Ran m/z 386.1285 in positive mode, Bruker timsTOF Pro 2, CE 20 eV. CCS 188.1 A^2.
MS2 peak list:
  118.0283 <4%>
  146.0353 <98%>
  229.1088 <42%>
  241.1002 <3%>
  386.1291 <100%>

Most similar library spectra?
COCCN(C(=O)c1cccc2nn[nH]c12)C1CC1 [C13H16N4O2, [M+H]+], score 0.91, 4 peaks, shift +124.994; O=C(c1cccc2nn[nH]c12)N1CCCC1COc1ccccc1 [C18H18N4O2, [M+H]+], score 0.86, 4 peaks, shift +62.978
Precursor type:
[M+H]+
Monoisotopic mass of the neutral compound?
385.1209
What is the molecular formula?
C18H19N5O3S
Parent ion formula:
C18H20N5O3S+
Which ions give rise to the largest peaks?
241.1002 C11H17N2O2S+, 229.1088 C12H13N4O+, 146.0353 C7H4N3O+
Known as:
N-[1-(1H-1,2,3-benzotriazole-5-carbonyl)piperidin-4-yl]benzenesulfonamide
SMILES:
O=C(c1ccc2[nH]nnc2c1)N1CCC(NS(=O)(=O)c2ccccc2)CC1
